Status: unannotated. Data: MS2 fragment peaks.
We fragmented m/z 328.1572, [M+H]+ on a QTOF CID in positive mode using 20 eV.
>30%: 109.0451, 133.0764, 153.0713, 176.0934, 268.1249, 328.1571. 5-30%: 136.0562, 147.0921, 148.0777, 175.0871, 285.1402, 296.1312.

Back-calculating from [M+H]+, 328.1572 - 1.0073 yields a neutral mass of 327.1499 Da.
How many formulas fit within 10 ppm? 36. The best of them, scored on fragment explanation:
C17H18FN5O +1.2 ppm, 98%
C14H19F2N5O2 -2.3 ppm, 87%
C15H23FN3O2P -3.9 ppm, 69%
C14H22FN5OS -9.1 ppm, 81%
The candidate C17H18FN5O wins on explained fragment intensity; error +1.2 ppm, RDBE 11.
Main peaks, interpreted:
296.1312 C16H15FN5+, loss of methanol (CH4O)
176.0934 C8H10N5+, loss of C9H9FO
153.0713 C9H10FO+, loss of C8H9N5
148.0777 C9H10NO+, loss of C8H9FN4
136.0562 C8H7FN+, loss of C9H12N4O
109.0451 C7H6F+, loss of C10H13N5O; fluorobenzyl
Likely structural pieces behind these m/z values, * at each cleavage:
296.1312 *C(CNc1nnnn1-c1ccc(C)cc1)c1ccc(F)cc1
176.0934 *Nc1nnnn1-c1ccc(C)cc1
153.0713 *CC(OC)c1ccc(F)cc1
148.0777 *NCC(OC)c1ccc(*)cc1
Assigned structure COC(CNc1nnnn1-c1ccc(C)cc1)c1ccc(F)cc1; molecular formula C17H18FN5O.
